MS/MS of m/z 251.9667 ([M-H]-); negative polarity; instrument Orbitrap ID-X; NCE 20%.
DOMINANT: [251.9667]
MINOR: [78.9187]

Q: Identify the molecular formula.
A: C10H8BrNO2
Q: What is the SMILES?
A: COC(=O)c1c[nH]c2cc(Br)ccc12
Q: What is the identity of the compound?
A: Methyl 6-bromo-1H-indole-3-carboxylate
